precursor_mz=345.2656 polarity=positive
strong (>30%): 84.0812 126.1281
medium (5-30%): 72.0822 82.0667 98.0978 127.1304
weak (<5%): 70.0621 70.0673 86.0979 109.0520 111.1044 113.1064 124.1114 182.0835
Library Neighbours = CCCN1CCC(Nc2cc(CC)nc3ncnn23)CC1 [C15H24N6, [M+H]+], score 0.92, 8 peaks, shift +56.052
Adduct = [M+H]+
Formula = C20H32N4O
Fragments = 126.1281 C8H16N+; 124.1114 C8H14N+; 98.0978 C6H12N+; 86.0979 C5H12N+; 84.0812 C5H10N+; 82.0667 C5H8N+; 72.0822 C4H10N+
Rdbe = 7
Smiles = CCCN1CCC(N2CCN(C(=O)CCc3cccnc3)CC2)CC1
Name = 1-[4-(1-propylpiperidin-4-yl)piperazin-1-yl]-3-(pyridin-3-yl)propan-1-one
Instrument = Bruker timsTOF Pro 2
Collision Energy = 60 eV
Ccs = 177.6
